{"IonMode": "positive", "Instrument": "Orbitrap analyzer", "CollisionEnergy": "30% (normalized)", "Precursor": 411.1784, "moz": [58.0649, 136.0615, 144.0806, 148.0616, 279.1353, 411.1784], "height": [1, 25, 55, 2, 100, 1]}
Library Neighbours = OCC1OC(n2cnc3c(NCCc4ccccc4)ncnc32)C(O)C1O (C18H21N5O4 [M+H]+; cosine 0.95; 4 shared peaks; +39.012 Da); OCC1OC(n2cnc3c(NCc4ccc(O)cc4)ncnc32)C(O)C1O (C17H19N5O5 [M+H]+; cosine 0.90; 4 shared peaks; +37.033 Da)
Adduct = [M+H]+
Formula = C20H22N6O4
Fragments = 279.1353 C15H15N6+; 144.0806 C10H10N+; 136.0615 C5H6N5+
Diagnostic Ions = 136.0615 = protonated adenine
Name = A2AR-agonist-1
Smiles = OCC1OC(n2cnc3c(NCCc4c[nH]c5ccccc45)ncnc32)C(O)C1O
